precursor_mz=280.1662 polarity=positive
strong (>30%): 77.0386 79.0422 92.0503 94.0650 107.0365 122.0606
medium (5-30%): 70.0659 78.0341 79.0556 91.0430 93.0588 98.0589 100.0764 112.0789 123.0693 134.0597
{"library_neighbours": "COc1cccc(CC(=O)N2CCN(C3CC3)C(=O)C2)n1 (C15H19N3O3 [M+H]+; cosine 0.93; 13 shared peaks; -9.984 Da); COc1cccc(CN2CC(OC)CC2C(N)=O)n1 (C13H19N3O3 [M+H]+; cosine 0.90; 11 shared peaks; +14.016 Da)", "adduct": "[M+H]+", "neutral_mass": "279.1583", "candidate_formulas": "C14H21N3O3 (+2.3 ppm), C12H23F2N3S (+3.0 ppm), C14H24ClF2N (+8.6 ppm); 11 CHNOPSFCl formulas within 10 ppm", "formula": "C14H21N3O3", "fragments": "122.0606 C7H8NO+, 107.0365 C6H5NO+, 94.0650 C6H8N+, 79.0422 C5H5N+, 77.0386 C6H5+", "smiles": "n1c(CN2CCOC(CNC(C)=O)C2)cccc1OC", "instrument": "Bruker timsTOF Pro 2", "collision_energy": "60 eV", "ccs": "160.6"}
